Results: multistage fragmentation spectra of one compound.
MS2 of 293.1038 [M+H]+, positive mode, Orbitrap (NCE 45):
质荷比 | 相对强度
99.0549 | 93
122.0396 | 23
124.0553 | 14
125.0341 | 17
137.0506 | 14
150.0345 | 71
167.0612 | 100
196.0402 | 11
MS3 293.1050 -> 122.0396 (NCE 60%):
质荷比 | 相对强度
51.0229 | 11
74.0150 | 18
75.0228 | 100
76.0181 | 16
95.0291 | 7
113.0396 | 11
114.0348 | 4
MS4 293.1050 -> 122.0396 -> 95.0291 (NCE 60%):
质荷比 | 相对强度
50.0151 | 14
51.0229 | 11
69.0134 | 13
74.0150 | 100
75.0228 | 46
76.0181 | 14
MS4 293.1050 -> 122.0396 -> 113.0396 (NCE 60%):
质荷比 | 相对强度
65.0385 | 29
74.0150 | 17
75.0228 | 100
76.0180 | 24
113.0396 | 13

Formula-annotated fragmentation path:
C13H14FN4O3+ -(C6H9N3O3)-> C7H5FN+ -(CHN)-> C6H4F+
formula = C13H13FN4O3
smiles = Cc1cc(NC(=O)CNc2ccc(F)c(C(N)=O)c2)no1
